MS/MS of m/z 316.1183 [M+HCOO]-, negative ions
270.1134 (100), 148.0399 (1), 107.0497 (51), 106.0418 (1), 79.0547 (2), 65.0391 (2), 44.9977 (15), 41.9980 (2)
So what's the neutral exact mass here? 271.1208. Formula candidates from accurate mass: C8H21N3O5S (-0.3 ppm), C11H18ClN5O (+0.4 ppm), C16H17NO3 (-2.8 ppm); 10 CHNOPSFCl formulas within 5 ppm. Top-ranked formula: C16H17NO3. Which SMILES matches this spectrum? COc1cccc(CNC(=O)Cc2cccc(O)c2)c1. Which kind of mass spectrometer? Orbitrap ID-X. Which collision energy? merged NCE 15/20/60.
